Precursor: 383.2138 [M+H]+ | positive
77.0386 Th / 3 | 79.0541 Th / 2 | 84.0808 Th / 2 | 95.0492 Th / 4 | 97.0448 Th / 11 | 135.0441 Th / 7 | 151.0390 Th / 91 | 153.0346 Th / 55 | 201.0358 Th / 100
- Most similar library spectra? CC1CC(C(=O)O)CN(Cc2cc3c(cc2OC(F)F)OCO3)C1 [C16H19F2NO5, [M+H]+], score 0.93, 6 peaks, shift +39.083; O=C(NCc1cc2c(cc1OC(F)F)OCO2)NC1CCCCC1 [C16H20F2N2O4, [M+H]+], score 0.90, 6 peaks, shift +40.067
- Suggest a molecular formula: C20H28F2N2O3
- Exercise: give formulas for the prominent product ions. 201.0358 C9H7F2O3+, 153.0346 C8H6FO2+, 151.0390 C8H7O3+, 135.0441 C8H7O2+, 95.0492 C6H7O+
- List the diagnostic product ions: 135.0441 = methylenedioxybenzyl or methoxybenzoyl, 84.0808 = tetrahydropyridinium (piperidine type), 77.0386 = phenyl
- Molecular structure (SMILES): FC(F)Oc1cc2c(cc1CNC1CCC(N3CCCCC3)CC1)OCO2
- Which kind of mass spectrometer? Orbitrap ID-X
- Collision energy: 60% (normalized)
